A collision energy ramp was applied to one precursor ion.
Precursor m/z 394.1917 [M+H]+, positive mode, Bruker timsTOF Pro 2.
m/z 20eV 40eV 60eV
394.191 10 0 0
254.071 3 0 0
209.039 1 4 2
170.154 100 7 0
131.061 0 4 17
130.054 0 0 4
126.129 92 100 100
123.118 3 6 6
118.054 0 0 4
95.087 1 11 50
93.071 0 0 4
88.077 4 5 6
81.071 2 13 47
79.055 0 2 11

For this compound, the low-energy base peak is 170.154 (C10H20NO+) and the high-energy base peak is 126.129 (C8H16N+).
Deduce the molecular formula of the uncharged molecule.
C18H27N5O3S
Suggested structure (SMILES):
CS(=O)(=O)c1ccc(-n2nnnc2CNC(CCO)C2CCCCC2)cc1
